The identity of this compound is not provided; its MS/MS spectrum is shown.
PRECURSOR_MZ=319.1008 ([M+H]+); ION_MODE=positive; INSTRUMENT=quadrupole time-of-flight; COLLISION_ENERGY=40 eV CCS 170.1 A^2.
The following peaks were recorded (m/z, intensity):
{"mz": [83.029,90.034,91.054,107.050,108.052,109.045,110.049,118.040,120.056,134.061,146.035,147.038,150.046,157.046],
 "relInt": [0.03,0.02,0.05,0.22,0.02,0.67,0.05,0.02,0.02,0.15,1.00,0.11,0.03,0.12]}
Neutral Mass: 318.0928
Formula: C15H12F2N4O2
Rdbe: 11
Groups: amide, benzene ring, pyrazole
Smiles: O=C(NCc1ccccc1OC(F)F)c1cnn2ncccc12
